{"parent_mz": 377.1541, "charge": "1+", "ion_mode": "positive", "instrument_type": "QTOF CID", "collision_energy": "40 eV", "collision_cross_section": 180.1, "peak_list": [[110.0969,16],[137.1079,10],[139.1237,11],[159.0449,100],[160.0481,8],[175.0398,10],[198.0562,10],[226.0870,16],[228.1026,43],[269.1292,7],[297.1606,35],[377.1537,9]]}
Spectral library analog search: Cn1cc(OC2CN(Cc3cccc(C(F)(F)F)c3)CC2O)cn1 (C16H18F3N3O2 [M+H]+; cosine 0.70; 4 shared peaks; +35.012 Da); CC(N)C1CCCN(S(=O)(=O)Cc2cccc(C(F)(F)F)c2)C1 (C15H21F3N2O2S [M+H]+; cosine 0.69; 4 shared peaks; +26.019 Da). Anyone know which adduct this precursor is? [M+H]+. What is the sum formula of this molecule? C19H24N2O4S. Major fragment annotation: 297.1606 C18H21N2O2+, 228.1026 C14H14NO2+, 226.0870 C14H12NO2+, 198.0562 C12H8NO2+, 159.0449 C10H7O2+, 139.1237 C8H15N2+, 137.1079 C8H13N2+, 110.0969 C7H12N+. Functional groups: amide, sulfone, tertiary amine, benzene ring, pyrrolidine, furan. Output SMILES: O=S(C)(=O)Cc1c(C(=O)N2CCC(N3CCCC3)C2)oc2ccccc12. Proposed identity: 1'-[3-(methanesulfonylmethyl)-1-benzofuran-2-carbonyl]-1,3'-bipyrrolidine.
